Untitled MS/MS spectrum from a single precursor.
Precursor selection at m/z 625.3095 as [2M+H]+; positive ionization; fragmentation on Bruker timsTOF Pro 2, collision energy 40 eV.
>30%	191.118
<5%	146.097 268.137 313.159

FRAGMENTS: 191.118 C11H15N2O+; 146.097 C10H12N+
FORMULA: C15H24N2O3S
RDBE: 5
GROUPS: amide; sulfone; aniline nitrogen; benzene ring
SMILES: CCC(Nc1ccc(CS(=O)(=O)C(C)(C)C)cc1)C(N)=O
NAME: 2-({4-[(2-methylpropane-2-sulfonyl)methyl]phenyl}amino)butanamide
